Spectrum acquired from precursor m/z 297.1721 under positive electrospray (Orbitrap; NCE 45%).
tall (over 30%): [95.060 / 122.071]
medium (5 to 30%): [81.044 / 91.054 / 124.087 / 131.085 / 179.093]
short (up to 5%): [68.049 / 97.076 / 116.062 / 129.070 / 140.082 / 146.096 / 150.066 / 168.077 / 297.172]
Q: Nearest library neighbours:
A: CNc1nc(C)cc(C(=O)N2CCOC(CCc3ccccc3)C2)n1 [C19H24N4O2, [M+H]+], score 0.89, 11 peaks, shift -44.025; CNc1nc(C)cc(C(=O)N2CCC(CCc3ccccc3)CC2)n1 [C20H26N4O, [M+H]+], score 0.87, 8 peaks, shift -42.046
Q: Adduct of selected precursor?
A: [M+H]+
Q: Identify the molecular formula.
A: C17H20N4O
Q: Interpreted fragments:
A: 179.093 C8H11N4O+, 131.085 C10H11+, 129.070 C10H9+, 124.087 C6H10N3+, 122.071 C6H8N3+, 95.060 C5H7N2+, 91.054 C7H7+
Q: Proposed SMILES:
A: CNc1nc(C)cc(C(=O)N2CCC(c3ccccc3)C2)n1
